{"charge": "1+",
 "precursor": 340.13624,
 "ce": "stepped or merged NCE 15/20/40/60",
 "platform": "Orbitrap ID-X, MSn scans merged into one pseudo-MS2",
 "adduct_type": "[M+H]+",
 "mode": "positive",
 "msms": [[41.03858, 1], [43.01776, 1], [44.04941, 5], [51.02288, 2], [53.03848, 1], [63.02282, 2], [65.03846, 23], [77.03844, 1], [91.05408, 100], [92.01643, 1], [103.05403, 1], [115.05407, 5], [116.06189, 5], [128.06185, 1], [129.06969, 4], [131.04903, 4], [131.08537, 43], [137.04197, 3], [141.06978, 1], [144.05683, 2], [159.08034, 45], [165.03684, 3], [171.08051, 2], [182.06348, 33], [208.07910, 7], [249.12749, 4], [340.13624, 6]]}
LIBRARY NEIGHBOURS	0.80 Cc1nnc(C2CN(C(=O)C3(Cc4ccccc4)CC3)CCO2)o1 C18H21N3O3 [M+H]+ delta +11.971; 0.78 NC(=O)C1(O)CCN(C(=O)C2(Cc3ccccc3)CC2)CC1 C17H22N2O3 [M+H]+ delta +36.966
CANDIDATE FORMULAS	C12H22F5NO2S (-0.5 ppm), C20H21NO2S (-1.0 ppm), C17H19F2NO4 (+2.2 ppm), C11H21F4NO6 (-4.5 ppm); 24 CHNOPSFCl formulas within 5 ppm
FORMULA	C20H21NO2S
PRECURSOR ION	C20H22NO2S+
DIAGNOSTIC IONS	91.05408 = benzyl/tropylium
RDBE	11
SMILES	CC(Cc1cc2ccccc2o1)NC(=O)CSCc1ccccc1
